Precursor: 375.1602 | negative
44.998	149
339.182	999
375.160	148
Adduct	[M+Cl]-
Neutral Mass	340.1899
Candidate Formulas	C11H26ClFN8O (+1.7 ppm), C19H24N4O2 (+2.6 ppm), C11H29ClN8S (-4.8 ppm); 19 CHNOPSFCl formulas within 5 ppm
Formula	C19H24N4O2
Precursor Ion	C19H24ClN4O2-
Fragments	339.182 C19H23N4O2-
Neutral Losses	ClH (hydrogen chloride) to 339.182
Groups	amide, pyridine, imidazole
Smiles	O=C(COC1CCCCC1)N1CCc2[nH]cnc2C1c1cccnc1
Instrument	Orbitrap ID-X
Collision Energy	15% (normalized)
